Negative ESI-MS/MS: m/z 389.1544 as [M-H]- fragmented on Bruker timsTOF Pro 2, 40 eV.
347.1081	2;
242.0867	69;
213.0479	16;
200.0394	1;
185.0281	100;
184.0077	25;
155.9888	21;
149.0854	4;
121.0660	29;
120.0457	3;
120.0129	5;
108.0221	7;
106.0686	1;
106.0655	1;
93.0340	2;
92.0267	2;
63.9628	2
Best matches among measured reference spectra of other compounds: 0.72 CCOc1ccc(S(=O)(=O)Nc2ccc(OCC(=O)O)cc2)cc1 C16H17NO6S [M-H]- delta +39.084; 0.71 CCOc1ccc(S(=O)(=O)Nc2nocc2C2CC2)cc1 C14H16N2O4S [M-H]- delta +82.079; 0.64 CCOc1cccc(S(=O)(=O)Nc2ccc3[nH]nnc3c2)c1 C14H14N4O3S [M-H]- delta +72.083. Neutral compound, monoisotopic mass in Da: 390.1613. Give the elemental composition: C20H26N2O4S. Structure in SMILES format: CCCN(CC(=O)Nc1ccccc1C)S(=O)(=O)c1ccc(OCC)cc1.
